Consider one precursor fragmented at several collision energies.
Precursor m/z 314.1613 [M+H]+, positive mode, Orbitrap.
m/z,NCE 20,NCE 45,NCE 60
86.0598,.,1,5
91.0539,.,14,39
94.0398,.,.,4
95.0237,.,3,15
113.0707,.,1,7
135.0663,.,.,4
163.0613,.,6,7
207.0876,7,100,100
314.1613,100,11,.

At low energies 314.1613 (C16H20N5O2+) dominates the spectrum; 207.0876 (C9H11N4O2+) does so at high energies.
{"fragments": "207.0876 C9H11N4O2+; 91.0539 C7H7+", "formula": "C16H19N5O2", "smiles": "Nc1nc(N2CCOCC2)ncc1C(=O)NCc1ccccc1", "name": "4-AMINO-N-BENZYL-2-(MORPHOLIN-4-YL)PYRIMIDINE-5-CARBOXAMIDE"}
